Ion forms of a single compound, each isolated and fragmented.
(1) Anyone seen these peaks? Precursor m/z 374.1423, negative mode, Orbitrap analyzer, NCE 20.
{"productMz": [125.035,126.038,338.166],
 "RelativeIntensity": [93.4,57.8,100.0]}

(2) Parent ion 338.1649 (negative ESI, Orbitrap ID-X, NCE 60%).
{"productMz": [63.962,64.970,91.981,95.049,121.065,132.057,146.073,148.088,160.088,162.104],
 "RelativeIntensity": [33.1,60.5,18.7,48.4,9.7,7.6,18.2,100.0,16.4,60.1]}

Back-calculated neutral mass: 339.1729 from 374.1423 as [M+Cl]-, 339.1722 from 338.1649 as [M-H]-.
formula	C15H25N5O2S
fragments	from the [M-H]- precursor, 162.104 C9H12N3-; 148.088 C8H10N3-; 95.049 C4H5N3-; 64.970 HO2S-; 63.962 O2S-
smiles	Cc1nc(C2CN(S(=O)(=O)N3CCCCC3)CC2C2CC2)n[nH]1
